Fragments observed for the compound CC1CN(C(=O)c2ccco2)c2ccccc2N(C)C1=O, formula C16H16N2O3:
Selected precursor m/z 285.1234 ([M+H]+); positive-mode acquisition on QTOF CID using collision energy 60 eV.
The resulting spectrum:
77.0390,4 92.0500,9 95.0132,100 131.0610,9 132.0685,8 133.0765,29 155.0611,7 156.0683,13 157.0754,7 169.0767,6 170.0838,5 171.0912,5
Collision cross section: 161.0
